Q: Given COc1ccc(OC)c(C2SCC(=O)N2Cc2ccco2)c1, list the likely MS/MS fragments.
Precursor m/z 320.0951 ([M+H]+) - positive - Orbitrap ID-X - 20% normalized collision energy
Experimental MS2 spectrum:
81.0333  70% C5H5O+
151.0752  100% C9H11O2+
166.0861  4% C9H12NO2+
178.0862  10% C10H12NO2+
209.0266  3% C10H9O3S+
252.0687  3% C12H14NO3S+
